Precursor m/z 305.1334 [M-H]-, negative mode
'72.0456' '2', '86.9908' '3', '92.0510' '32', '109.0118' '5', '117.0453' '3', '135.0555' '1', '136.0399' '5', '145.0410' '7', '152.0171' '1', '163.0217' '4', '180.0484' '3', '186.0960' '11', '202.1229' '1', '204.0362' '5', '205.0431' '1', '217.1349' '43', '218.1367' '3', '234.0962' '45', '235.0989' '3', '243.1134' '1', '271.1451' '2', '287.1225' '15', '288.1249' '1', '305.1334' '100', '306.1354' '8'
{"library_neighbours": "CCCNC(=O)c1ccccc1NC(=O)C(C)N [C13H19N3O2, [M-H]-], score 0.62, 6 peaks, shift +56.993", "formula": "C16H22N2O2S", "precursor_ion": "C16H21N2O2S-", "fragments": "287.1225 C16H19N2OS-, 234.0962 C13H16NOS-, 92.0510 C6H6N-", "groups": "amide, thioether, benzene ring", "smiles": "CC(Sc1ccccc1C(=O)NCCC1(C)CC1)C(N)=O", "instrument": "Bruker timsTOF Pro 2", "collision_energy": "stepped 20/40/60 eV", "ccs": "174.7"}
